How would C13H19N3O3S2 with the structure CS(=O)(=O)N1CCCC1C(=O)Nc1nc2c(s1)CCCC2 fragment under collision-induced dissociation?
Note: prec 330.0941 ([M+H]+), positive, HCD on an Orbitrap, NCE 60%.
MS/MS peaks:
70.065:999[C4H8N+] 148.042:575[C5H10NO2S+] 155.064:280[C7H11N2S+]
